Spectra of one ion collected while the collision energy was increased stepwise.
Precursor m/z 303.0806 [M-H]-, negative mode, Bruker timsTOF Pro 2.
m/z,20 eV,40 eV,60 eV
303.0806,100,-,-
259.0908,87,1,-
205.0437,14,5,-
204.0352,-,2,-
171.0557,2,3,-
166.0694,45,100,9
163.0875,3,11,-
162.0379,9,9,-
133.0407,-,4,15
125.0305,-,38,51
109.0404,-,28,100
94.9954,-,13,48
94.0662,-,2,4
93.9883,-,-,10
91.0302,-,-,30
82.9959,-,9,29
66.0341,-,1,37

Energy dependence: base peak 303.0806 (C15H15N2O3S-) at low CE -> 109.0404 (C5H5N2O-) at high CE.
Best-fit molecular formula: C15H16N2O3S. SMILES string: O=C(O)C1CCN(C(=O)c2cccn2Cc2cccs2)C1.
